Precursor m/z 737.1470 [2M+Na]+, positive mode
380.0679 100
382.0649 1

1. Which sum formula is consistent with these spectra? C17H15N3O4S
2. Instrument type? Bruker timsTOF Pro 2
3. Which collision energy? 20 eV
4. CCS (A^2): 275.0
